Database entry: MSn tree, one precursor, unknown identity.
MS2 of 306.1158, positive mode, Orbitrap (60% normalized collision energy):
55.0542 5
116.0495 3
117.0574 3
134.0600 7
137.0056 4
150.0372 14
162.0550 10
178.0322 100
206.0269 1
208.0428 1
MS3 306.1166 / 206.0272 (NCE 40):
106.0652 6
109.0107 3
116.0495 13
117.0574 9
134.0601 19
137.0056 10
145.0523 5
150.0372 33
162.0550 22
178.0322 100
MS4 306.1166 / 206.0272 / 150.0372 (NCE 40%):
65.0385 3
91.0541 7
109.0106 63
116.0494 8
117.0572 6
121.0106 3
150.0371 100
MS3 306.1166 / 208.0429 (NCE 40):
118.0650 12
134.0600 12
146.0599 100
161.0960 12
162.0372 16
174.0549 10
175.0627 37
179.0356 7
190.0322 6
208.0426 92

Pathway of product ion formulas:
C16H20NO3S+, minus C6H12O gives C10H8NO2S+, minus C2O2 gives C8H8NS+
C16H20NO3S+, minus C6H10O gives C10H10NO2S+
So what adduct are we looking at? [M+H]+
Deduce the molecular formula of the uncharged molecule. C16H19NO3S
Proposed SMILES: Cn1c(=O)c([S+]([O-])C2CCCCC2)c(O)c2ccccc21
